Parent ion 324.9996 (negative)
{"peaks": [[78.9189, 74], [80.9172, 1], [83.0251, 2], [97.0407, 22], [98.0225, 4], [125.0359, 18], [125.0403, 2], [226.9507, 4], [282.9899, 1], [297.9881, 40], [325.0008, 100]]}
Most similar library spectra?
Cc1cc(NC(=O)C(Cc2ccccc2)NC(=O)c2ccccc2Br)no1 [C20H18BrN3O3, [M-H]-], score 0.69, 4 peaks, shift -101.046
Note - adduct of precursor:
[M-H]-
Monoisotopic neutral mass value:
326.0066
What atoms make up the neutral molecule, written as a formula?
C13H12BrFN2O2
Parent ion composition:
C13H11BrFN2O2-
Which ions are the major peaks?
125.0359 C5H5N2O2-; 97.0407 C4H5N2O-; 78.9189 Br-
Propose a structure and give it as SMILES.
Cc1oncc1NC(=O)CCc1cc(F)ccc1Br
Instrument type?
Bruker timsTOF Pro 2
Collision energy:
stepped 20/40/60 eV
CCS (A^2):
162.3
